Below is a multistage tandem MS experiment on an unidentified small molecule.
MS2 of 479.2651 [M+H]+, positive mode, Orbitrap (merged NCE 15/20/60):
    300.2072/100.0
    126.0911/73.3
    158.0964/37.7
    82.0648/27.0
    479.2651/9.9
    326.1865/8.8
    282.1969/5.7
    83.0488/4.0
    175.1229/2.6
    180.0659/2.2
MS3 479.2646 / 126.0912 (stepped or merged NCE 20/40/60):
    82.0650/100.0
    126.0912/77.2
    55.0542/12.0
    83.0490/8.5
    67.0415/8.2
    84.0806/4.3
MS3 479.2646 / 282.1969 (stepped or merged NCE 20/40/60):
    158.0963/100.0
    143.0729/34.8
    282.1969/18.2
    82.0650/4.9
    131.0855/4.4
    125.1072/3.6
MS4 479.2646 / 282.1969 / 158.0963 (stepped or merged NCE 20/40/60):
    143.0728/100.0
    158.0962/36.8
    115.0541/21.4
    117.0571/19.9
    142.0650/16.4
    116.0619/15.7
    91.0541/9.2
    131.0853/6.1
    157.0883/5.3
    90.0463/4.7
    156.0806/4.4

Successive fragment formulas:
C27H35N4O4+, minus C20H23N3O3 gives C7H12NO+
C27H35N4O4+, minus C9H11NO4 gives C18H24N3+, minus C7H12N2 gives C11H12N+
{"formula": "C27H34N4O4", "smiles": "COC(=O)c1c(C)[nH]c(C(=O)N2CCC(CC(=O)NCCc3c[nH]c4ccc(C)cc34)CC2)c1C"}
